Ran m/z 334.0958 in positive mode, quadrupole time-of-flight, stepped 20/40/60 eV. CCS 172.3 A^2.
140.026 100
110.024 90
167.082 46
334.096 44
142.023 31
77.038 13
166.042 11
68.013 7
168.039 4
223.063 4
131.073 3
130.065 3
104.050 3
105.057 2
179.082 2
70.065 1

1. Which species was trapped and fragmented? [M+H]+
2. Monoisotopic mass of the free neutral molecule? 333.0880
3. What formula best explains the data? C16H16ClN3O3
4. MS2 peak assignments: 223.063 C11H12ClN2O+, 167.082 C8H11N2O2+, 166.042 C9H9ClN+, 140.026 C7H7ClN+, 131.073 C9H9N+, 110.024 C5H4NO2+, 77.038 C6H5+, 68.013 C3H2NO+
5. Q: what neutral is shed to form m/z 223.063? C5H5NO2
6. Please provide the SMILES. Cc1ocnc1C(=O)N(C)C1CCN(c2ccccc2Cl)C1=O
7. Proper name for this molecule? N-[1-(2-chlorophenyl)-2-oxopyrrolidin-3-yl]-N,5-dimethyl-1,3-oxazole-4-carboxamide
